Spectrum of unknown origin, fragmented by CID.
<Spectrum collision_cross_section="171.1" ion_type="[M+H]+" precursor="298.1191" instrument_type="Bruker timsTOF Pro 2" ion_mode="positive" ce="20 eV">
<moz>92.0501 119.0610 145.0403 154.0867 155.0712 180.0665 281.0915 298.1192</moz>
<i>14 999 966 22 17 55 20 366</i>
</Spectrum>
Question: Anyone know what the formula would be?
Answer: C16H15N3O3
Question: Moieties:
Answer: amide, methoxy, benzene ring, pyridine, pyrazole
Question: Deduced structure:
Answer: COc1cc(NC(=O)c2cnn3ccccc23)cc(OC)c1
